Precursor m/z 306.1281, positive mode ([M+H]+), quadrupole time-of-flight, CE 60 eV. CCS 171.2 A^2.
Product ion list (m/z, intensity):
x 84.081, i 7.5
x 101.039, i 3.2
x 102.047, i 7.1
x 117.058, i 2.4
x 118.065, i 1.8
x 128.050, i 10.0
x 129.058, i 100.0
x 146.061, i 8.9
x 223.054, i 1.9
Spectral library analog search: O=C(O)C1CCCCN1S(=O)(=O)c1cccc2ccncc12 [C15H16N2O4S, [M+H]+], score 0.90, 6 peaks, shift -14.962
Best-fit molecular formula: C15H19N3O2S
Substructure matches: primary amine; sulfonamide; benzene ring; pyridine
Give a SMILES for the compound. CN(C1(CN)CCC1)S(=O)(=O)c1cccc2cnccc12
Assigned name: N-[1-(aminomethyl)cyclobutyl]-N-methylisoquinoline-5-sulfonamide
